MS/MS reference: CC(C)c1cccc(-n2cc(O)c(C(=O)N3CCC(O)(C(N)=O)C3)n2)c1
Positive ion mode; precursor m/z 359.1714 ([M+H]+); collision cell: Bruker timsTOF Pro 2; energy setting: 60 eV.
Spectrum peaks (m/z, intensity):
# >30%
229.098 [C13H13N2O2+]
# 5-30%
86.060 [C4H8NO+] / 91.054 [C7H7+] / 104.050 / 119.086 [C9H11+] / 130.066 / 131.075 / 132.045 / 146.097 / 159.056 [C9H7N2O+] / 214.074 [C12H10N2O2+]
CCS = 191.8
